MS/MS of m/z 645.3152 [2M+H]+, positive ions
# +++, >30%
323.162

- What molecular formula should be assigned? C17H18N6O
- Double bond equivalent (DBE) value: 12
- Which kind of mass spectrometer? Bruker timsTOF Pro 2
- CE: 20 eV
- Collision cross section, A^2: 241.0
